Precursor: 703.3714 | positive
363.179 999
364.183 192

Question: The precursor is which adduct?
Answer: [2M+Na]+
Question: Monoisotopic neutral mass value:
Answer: 340.1899
Question: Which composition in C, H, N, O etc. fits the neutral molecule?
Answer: C19H24N4O2
Question: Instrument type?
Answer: Bruker timsTOF Pro 2
Question: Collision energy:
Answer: 60 eV
Question: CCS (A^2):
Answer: 261.4
